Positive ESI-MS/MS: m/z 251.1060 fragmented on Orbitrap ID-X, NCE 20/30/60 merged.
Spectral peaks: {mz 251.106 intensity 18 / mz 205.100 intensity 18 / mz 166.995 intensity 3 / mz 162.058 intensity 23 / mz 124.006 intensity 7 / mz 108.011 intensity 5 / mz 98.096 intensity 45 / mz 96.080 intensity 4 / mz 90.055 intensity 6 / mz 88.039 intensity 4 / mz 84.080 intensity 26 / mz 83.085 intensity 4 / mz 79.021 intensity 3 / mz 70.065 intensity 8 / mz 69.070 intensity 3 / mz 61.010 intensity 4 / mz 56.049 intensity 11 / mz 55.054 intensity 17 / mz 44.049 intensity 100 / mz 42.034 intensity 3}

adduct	[M+H]+
neutral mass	250.0987
candidate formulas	C9H18N2O4S (0.0 ppm), C17H14O2 (-2.6 ppm), C8H16FN4O2P (-3.1 ppm), C9H16ClFN4O (-3.8 ppm); 9 CHNOPSFCl formulas within 5 ppm
formula	C9H18N2O4S
groups	carboxylic acid, sulfonamide, piperidine
smiles	CC1CCCCN1S(=O)(=O)N(C)CC(=O)O
